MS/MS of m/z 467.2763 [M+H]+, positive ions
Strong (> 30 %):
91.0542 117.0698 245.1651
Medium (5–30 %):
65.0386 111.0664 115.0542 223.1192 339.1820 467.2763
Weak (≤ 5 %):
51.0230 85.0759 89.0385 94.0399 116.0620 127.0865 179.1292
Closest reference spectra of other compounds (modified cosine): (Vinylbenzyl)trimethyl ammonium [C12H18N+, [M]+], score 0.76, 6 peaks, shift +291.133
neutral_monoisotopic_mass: 466.2692
Possible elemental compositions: C23H36F2N6S (0.0 ppm), C25H34N6O3 (-0.5 ppm), C22H43O8P (-1.1 ppm); 55 CHNOPSFCl formulas within 5 ppm
Anyone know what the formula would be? C25H34N6O3
Note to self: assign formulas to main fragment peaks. 245.1651 C15H21N2O+; 117.0698 C9H9+; 91.0542 C7H7+
Is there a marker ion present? 91.0542 = benzyl/tropylium
Annotation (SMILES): CC(=O)N1CCN(Cc2ccc(C(C)Nc3nccc(N4C(=O)OCC4C(C)C)n3)cc2)CC1
Any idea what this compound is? Mutant IDH1 inhibitor
Which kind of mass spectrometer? Orbitrap ID-X, MSn scans merged into one pseudo-MS2
Which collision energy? merged NCE 20/30/40/60
